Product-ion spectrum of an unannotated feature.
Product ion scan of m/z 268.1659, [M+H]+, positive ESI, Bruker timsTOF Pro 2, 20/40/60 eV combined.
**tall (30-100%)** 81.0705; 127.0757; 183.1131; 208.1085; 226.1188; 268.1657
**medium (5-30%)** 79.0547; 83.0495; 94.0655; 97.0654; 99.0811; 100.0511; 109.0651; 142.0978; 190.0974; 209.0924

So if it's [M+H]+, the molecule itself is 268.1659 - 1.0073 = 267.1586 Da.
Note: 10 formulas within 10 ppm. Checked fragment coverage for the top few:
C13H21N3O3 +1.2 ppm, 71%
C11H23F2N3S +2.1 ppm, 19%
C8H22ClN7O +4.4 ppm, 10%
C7H22N7O2P +5.1 ppm, 46%
Formula C13H21N3O3 matches the most product ion signal (+1.2 ppm, 5 rings plus double bonds).
Interpreting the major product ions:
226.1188 C10H16N3O3+, loss of propene (C3H6)
209.0924 C10H13N2O3+, loss of C3H9N
208.1085 C10H14N3O2+, loss of C3H8O
183.1131 C9H15N2O2+, loss of C4H7NO
100.0511 C3H6N3O+, loss of C10H16O2
81.0705 C6H9+, loss of C7H13N3O3
79.0547 C6H7+, loss of C7H15N3O3
Candidate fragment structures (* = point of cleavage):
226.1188 *NC(=O)Cc1noc(C2CCCOCC2)n1
209.0924 *C(=O)Cc1noc(C2CCCOCC2)n1
183.1131 *Cc1noc(C2CCCOCC2)n1
Answer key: 2-[5-(oxepan-4-yl)-1,2,4-oxadiazol-3-yl]-N-(propan-2-yl)acetamide (C13H21N3O3); SMILES CC(C)NC(=O)Cc1noc(C2CCCOCC2)n1
